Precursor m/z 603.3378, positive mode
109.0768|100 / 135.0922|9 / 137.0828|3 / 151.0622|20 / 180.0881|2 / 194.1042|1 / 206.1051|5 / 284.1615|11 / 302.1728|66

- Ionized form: [2M+H]+
- Assigned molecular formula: C14H19N7O
- Annotate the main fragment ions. 302.1728 C14H20N7O+, 284.1615 C14H18N7+, 151.0622 C6H7N4O+, 135.0922 C8H11N2+, 109.0768 C6H9N2+
- Substructures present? amide; pyrazole
- In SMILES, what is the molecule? Cn1ncc2c1CCCN(C(=O)c1nc3n(n1)CCCN3)C2
- MS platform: Bruker timsTOF Pro 2
- Which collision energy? 60 eV
- CCS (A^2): 231.8
